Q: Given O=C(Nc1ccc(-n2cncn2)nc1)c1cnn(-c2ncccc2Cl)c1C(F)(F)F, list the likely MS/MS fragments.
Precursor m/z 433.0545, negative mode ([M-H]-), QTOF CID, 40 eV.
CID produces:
91.030 (5, C5H3N2-), 118.041 (42), 127.006 (27), 140.026 (5, C8H2N3-), 159.031 (11), 160.062 (100, C7H6N5-), 170.016 (5), 186.041 (6, C8H4N5O-), 190.022 (8, C9H2F2N3-), 205.993 (46, C9H2ClFN3-), 210.029 (85, C9H3F3N3-), 225.998 (9, C9H3ClF2N3-), 236.007 (48, C10HF3N3O-), 246.005 (23, C9H4ClF3N3-), 271.051 (9), 271.984 (66, C10H2ClF3N3O-)
